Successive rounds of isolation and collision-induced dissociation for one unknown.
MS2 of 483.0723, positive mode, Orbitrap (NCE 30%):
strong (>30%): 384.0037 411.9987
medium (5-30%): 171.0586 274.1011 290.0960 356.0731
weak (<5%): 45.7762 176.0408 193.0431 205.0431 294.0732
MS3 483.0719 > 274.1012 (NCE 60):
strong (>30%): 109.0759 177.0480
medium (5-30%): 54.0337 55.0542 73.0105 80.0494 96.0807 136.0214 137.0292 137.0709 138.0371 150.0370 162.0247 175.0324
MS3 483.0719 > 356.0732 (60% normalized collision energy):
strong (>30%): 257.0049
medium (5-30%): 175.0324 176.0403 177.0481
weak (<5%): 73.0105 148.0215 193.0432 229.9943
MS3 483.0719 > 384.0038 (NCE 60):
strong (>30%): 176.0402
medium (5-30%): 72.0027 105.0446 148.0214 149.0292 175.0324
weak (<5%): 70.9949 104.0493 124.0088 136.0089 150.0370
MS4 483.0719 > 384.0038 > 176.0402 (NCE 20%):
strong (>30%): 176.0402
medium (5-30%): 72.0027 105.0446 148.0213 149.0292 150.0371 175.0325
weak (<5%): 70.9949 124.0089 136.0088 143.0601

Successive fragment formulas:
C20H21ClFN4O3S2+ -(C6H5ClFNO2S)-> C14H16N3OS+
C20H21ClFN4O3S2+ -(C5H9NO)-> C15H12ClFN3O2S2+ -(C6H4ClFNO2S)-> C9H8N2S+
1. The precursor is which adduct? [M+H]+
2. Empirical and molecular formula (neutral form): C20H20ClFN4O3S2
3. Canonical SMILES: Cc1csc(-c2cc(S(=O)(=O)Nc3cc(F)ccc3Cl)cn2CC(=O)N2CCCC2)n1
